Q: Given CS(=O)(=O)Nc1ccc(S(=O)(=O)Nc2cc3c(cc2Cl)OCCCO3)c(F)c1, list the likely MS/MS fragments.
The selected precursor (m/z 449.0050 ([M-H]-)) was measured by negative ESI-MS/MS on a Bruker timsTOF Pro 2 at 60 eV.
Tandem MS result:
peaks = [(76.970, 6, "CHO2S-"), (88.019, 3, "C6H2N-"), (89.027, 2, "C6H3N-"), (108.026, 8, "C6H3FN-"), (109.033, 18), (171.987, 3, "C6H3FNO2S-"), (187.011, 100)]
CCS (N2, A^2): 183.1
